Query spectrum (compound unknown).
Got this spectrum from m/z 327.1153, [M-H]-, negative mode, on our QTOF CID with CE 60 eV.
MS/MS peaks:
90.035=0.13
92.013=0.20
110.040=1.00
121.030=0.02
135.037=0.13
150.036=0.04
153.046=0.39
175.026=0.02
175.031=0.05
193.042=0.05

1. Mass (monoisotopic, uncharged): 328.1223
2. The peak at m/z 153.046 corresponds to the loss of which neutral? C8H11FO3
3. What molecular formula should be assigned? C18H17FN2O3
4. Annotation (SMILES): NC(=O)c1ccc(NC(=O)CC2OCCc3ccccc32)cc1F
